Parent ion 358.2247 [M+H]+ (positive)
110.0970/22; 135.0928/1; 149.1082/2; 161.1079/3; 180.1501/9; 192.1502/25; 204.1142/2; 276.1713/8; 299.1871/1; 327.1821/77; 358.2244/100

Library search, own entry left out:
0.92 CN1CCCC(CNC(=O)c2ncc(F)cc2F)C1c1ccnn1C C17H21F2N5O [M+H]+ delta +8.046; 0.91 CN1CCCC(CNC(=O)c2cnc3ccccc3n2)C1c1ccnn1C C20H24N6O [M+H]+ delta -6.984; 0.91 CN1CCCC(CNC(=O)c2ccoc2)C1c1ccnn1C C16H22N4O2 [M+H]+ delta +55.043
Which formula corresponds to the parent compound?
C19H27N5O2
SMILES:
CN1CCCC(CNC(=O)c2noc3c2CCCC3)C1c1ccnn1C
Instrument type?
Bruker timsTOF Pro 2
Collision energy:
20 eV
CCS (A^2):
191.0
